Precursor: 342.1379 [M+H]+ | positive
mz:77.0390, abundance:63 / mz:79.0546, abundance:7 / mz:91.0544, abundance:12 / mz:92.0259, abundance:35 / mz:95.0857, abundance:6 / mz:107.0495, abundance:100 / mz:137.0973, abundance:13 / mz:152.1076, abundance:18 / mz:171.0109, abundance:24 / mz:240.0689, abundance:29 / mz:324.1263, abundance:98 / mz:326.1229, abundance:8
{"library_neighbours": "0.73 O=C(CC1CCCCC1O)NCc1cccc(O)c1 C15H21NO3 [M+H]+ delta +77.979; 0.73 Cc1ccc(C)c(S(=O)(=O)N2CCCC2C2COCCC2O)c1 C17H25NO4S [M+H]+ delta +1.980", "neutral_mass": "341.1297", "formula": "C16H23NO5S", "fragments": "324.1263 C16H22NO4S+, 240.0689 C11H14NO3S+, 171.0109 C7H7O3S+, 152.1076 C9H14NO+, 137.0973 C9H13O+, 107.0495 C7H7O+, 92.0259 C6H4O+, 77.0390 C6H5+", "neutral_losses": "H2O (water) to 324.1263", "smiles": "COc1cccc(S(=O)(=O)N2CCCCC2CCCC(=O)O)c1", "instrument": "Bruker timsTOF Pro 2", "collision_energy": "20/40/60 eV combined", "ccs": "170.6"}
